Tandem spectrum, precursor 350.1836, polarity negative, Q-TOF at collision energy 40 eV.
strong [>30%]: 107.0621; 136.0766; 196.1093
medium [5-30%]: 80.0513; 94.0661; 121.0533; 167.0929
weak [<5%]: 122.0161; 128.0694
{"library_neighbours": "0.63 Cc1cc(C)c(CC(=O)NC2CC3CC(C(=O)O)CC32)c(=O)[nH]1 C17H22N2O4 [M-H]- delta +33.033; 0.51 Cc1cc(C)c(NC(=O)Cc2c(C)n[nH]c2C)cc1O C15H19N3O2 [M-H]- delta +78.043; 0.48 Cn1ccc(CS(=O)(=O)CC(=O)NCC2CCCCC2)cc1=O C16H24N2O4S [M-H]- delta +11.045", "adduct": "[M+HCOO]-", "candidate_formulas": "C15H23N5O2 (+0.7 ppm), C12H24FN5O3 (-3.0 ppm), C14H27NO6 (+5.1 ppm), C14H28ClN3O2 (-5.3 ppm), C13H22F3N5 (+8.7 ppm); 10 CHNOPSFCl formulas within 10 ppm", "formula": "C15H23N5O2", "fragments": "196.1093 C9H14N3O2-, 167.0929 C7H11N4O-, 136.0766 C8H10NO-, 121.0533 C5H5N4-, 107.0621 C6H7N2-, 94.0661 C6H8N-, 80.0513 C5H6N-", "smiles": "c1(C)n[nH]c(C)c1CNC(=O)NC(CC)c1c(C)noc1C"}
